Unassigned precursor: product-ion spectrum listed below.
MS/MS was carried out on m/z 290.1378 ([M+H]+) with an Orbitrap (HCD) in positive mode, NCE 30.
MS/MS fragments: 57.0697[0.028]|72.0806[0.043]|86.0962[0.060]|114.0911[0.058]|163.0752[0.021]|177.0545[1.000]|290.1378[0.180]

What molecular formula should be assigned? C16H19NO4
Structure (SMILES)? Cc1cc(=O)oc2cc(OCC(=O)NCC(C)C)ccc12
